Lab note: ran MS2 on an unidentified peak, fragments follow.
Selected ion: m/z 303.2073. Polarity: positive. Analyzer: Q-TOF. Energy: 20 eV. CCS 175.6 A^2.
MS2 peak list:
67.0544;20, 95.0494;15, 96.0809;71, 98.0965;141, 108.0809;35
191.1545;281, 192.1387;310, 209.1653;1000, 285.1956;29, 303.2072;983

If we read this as [M+H]+, the neutral should be 303.2073 - 1.0073 = 302.2000 Da.
With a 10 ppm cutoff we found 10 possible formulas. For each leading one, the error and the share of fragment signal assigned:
C18H26N2O2 +2.0 ppm, 98%
C8H24F2N8O2 +3.3 ppm, 85%
C11H23FN8O +7.1 ppm, 100%
Tied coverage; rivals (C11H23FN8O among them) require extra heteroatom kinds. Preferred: C18H26N2O2, +2.0 ppm, RDBE 7.
Product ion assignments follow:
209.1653 C12H21N2O+, loss of C6H6O
192.1387 C12H18NO+, loss of C6H9NO
191.1545 C12H19N2+, loss of C6H8O2
98.0965 C6H12N+, loss of C12H15NO2
96.0809 C6H10N+, loss of C12H17NO2
We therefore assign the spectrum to O=C(NCC1CCCN(C(=O)C2CC=CC2)C1)C1CC=CC1, a compound of formula C18H26N2O2.
